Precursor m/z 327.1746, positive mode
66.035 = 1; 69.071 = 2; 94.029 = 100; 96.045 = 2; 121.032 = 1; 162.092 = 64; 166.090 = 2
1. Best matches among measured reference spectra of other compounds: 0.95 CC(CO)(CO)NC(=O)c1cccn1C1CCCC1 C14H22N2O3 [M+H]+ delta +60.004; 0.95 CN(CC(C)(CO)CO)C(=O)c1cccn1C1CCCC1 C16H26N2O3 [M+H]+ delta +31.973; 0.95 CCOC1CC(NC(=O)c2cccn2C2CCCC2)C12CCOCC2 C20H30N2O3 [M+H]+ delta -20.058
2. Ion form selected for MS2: [M+H]+
3. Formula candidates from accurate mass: C24H22O (+0.8 ppm), C11H21F3N6O2 (-1.5 ppm), C16H26N2O3S (+2.8 ppm); 37 CHNOPSFCl formulas within 10 ppm
4. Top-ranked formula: C16H26N2O3S
5. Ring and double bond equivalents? 5
6. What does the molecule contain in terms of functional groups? amide; sulfone
7. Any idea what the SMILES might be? CCN(C(=O)c1cccn1C1CCCC1)C(C)CS(C)(=O)=O
8. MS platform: Bruker timsTOF Pro 2
9. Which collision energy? 40 eV
10. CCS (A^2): 172.5
